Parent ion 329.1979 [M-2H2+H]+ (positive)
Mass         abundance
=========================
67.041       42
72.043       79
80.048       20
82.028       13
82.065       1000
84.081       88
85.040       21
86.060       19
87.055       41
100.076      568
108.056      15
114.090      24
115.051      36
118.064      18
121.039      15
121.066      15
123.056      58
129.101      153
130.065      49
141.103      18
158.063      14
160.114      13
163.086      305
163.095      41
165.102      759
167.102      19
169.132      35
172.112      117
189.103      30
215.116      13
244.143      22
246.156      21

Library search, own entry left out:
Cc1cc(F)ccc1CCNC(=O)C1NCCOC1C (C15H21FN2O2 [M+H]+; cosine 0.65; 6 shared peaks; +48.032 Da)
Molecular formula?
C18H28N4O2
Best-matching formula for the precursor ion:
C18H25N4O2+
Major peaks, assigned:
165.102 C9H13N2O+, 163.086 C9H11N2O+, 129.101 C6H13N2O+, 100.076 C5H10NO+, 82.065 C5H8N+
From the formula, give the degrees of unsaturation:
7
Which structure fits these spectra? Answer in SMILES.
CN(C)C(=O)CCN1CCC(Oc2cccnc2N2CCCC2)C1
Instrument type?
Bruker timsTOF Pro 2
Collision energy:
40 eV
Collision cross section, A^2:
176.2
